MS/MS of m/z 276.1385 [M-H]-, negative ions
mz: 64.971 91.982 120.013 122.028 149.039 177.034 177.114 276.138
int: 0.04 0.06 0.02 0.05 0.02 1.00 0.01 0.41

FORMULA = C11H23N3O3S
SMILES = CCCNC(=O)CNS(=O)(=O)N1CCCCC1C
NAME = 2-{[(2-methylpiperidin-1-yl)sulfonyl]amino}-N-propylacetamide
INSTRUMENT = Bruker timsTOF Pro 2
COLLISION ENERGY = 20 eV
CCS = 167.9
